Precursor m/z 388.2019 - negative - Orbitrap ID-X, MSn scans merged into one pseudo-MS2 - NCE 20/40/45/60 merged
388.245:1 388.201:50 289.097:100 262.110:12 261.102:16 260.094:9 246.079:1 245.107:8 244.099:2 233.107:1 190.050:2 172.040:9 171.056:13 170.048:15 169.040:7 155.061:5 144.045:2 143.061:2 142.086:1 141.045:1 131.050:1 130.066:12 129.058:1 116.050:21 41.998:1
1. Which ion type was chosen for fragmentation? [M-H]-
2. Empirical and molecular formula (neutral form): C24H27N3O2
3. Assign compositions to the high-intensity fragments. 289.097 C18H13N2O2-; 262.110 C17H14N2O-; 261.102 C17H13N2O-; 260.094 C17H12N2O-; 171.056 C10H7N2O-; 170.048 C10H6N2O-; 130.066 C9H8N-; 116.050 C8H6N-
4. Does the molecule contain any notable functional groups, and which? amide; benzene ring; indole; piperidine
5. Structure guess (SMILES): Cc1cccc(C(=O)Nc2c(C(=O)N3CCC(C)CC3)[nH]c3ccc(C)cc23)c1
6. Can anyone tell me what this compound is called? 3-methyl-N-[5-methyl-2-(4-methylpiperidine-1-carbonyl)-1H-indol-3-yl]benzamide
